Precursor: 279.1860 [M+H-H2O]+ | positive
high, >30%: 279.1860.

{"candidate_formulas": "C11H26ClFN6 (+0.5 ppm), C19H24N2O (+1.4 ppm), C17H29O2P (-4.1 ppm), C9H25FN8S (-4.7 ppm); 8 CHNOPSFCl formulas within 5 ppm", "formula": "C19H24N2O", "instrument": "Orbitrap ID-X", "collision_energy": "NCE 20%"}
